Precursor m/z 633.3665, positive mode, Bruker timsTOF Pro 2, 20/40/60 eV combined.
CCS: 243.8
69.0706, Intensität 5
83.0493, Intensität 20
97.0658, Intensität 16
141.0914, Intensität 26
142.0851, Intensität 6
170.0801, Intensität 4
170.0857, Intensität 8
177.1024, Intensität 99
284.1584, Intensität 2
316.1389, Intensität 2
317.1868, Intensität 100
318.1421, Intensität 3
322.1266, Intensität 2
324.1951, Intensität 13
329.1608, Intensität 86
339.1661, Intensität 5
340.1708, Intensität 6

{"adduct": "[2M+H]+", "formula": "C18H24N2O3", "fragments": "317.1868 C18H25N2O3+, 177.1024 C10H13N2O+, 170.0857 C11H10N2+, 142.0851 C7H12NO2+, 141.0914 C8H13O2+, 97.0658 C6H9O+, 83.0493 C5H7O+, 69.0706 C5H9+", "rdbe": "8", "name": "N-{3-[2-(oxan-4-yl)propanamido]phenyl}cyclopropanecarboxamide", "smiles": "CC(C(=O)Nc1cccc(NC(=O)C2CC2)c1)C1CCOCC1"}
